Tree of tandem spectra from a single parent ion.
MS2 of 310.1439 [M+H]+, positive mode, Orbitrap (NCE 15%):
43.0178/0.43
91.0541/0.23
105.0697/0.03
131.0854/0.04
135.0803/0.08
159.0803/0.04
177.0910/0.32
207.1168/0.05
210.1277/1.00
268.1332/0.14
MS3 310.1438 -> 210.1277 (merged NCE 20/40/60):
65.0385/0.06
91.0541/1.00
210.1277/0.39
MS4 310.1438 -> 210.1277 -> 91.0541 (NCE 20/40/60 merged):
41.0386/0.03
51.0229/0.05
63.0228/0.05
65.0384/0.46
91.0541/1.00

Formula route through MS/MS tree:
C19H20NO3+ -(C4H4O3)-> C15H16N+ -(C8H9N)-> C7H7+
Formula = C19H19NO3
Smiles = CC(=O)OC1C(=O)N(Cc2ccccc2)C1c1ccc(C)cc1
